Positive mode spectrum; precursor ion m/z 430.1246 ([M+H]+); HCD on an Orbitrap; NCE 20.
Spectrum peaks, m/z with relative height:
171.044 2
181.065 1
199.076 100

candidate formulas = C15H25ClF5NO3S (+2.2 ppm), C13H28Cl2F2N3O4P (+2.5 ppm), C21H20FN3O4S (+3.4 ppm); 110 CHNOPSFCl formulas within 5 ppm
formula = C21H20FN3O4S
fragments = 199.076 C13H11O2+
smiles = CCOc1ccc2ccccc2c1C(=O)Nc1cc2c(cc1F)N(C)S(=O)(=O)N2C
